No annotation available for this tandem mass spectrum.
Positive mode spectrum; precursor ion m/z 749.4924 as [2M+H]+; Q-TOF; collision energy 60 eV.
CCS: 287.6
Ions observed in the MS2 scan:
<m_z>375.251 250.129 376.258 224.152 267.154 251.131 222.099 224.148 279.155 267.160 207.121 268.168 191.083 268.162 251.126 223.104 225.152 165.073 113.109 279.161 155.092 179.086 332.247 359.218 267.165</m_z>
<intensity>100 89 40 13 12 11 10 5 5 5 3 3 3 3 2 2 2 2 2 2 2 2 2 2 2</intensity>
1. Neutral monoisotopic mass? 374.2430
2. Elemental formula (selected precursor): C38H61N12O4+
3. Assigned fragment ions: 375.251 C19H31N6O2+; 250.129 C11H16N5O2+; 224.152 C10H18N5O+
4. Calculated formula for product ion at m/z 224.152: C10H18N5O+
5. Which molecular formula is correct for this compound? C19H30N6O2
6. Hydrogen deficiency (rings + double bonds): 8
7. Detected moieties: tertiary amine, aniline nitrogen, urea, pyrrolidine, pyrimidine
8. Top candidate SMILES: CN(Cc1cc(=O)[nH]c(N)n1)C1CCN(C(=O)NCC2(C3CC3)CCC2)C1
